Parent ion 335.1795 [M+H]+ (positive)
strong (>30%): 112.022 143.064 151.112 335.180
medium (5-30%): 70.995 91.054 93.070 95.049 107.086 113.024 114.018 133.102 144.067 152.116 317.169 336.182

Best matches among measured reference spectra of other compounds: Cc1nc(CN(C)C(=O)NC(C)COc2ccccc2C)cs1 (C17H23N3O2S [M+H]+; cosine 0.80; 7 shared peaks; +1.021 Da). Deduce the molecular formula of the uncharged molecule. C18H26N2O2S. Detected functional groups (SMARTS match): amide; alcohol; thiazole. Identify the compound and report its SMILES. CN(Cc1csc(C)n1)C(=O)CC12CC3CC(CC(O)(C3)C1)C2. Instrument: Bruker timsTOF Pro 2. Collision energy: stepped 20/40/60 eV. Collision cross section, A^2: 176.4.
